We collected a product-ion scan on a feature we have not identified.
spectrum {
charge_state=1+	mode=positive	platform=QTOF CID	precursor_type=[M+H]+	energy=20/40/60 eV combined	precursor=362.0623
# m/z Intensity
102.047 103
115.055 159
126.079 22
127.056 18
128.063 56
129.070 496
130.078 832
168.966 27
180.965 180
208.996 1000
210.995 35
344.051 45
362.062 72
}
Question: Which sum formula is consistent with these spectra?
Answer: C15H16BrN5O
Question: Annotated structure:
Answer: C1(C(=O)NC2(c3nnn[nH]3)CC2)(c2cccc(Br)c2)CCC1
